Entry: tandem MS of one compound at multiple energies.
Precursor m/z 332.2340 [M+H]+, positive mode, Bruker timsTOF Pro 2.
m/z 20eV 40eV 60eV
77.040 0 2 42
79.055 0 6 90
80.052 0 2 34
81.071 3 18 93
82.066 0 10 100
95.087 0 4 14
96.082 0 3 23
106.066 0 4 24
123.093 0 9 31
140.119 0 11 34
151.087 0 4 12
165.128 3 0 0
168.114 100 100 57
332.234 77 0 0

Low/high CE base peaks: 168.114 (C8H14N3O+) / 82.066 (C5H8N+).
Q: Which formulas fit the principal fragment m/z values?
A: 168.114 C8H14N3O+; 151.087 C8H11N2O+; 140.119 C7H14N3+; 123.093 C7H11N2+; 106.066 C7H8N+; 96.082 C6H10N+; 95.087 C7H11+; 82.066 C5H8N+
Q: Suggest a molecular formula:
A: C19H29N3O2
Q: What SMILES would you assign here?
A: C1CN(C(=O)CC(C2CCC2)C2CCC2)CCC1Cc1ncon1
Q: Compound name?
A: 3,3-dicyclobutyl-1-{4-[(1,2,4-oxadiazol-3-yl)methyl]piperidin-1-yl}propan-1-one
